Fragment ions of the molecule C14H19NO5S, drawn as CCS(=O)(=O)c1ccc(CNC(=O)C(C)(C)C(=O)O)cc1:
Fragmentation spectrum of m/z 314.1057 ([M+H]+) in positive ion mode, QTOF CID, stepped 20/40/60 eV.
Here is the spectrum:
107.049 (100%);
240.105 (61%) (C12H18NO2S+);
268.101 (22%) (C13H18NO3S+);
183.048 (14%) (C9H11O2S+);
77.039 (9%) (C6H5+);
296.096 (6%) (C14H18NO4S+);
200.075 (6%) (C9H14NO2S+);
87.044 (2%) (C4H7O2+);
79.055 (2%) (C6H7+)
CCS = 181.4
